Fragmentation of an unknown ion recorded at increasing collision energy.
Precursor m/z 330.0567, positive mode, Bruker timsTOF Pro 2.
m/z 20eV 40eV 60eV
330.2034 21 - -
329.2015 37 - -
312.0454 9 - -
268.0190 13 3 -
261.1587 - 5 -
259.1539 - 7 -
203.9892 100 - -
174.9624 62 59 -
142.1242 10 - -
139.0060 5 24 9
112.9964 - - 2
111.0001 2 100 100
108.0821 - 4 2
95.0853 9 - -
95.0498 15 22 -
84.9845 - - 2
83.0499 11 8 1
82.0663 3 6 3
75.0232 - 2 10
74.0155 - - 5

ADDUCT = [M+H-H2O]+
FRAGMENTS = 268.0190 C12H11ClNO2S+, 174.9624 C6H4ClO2S+, 111.0001 C6H4Cl+, 95.0498 C6H7O+, 83.0499 C5H7O+
FORMULA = C14H18ClNO5S
SMILES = O=C(O)C(CNS(=O)(=O)c1ccc(Cl)cc1)C1CCOCC1
